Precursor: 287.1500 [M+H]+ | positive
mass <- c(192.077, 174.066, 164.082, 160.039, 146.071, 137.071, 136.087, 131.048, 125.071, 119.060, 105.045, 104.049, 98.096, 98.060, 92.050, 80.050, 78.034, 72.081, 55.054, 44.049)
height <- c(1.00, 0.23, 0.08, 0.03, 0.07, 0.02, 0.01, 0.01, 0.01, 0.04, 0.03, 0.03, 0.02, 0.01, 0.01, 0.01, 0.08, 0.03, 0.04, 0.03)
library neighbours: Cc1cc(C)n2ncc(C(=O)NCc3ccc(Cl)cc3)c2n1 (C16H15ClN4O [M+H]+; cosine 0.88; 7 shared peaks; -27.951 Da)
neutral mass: 286.1430
formula: C15H18N4O2
smiles: Cc1cc(C)n2ncc(C(=O)N3CCOCC34CC4)c2n1
instrument: Orbitrap ID-X
collision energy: NCE 60%
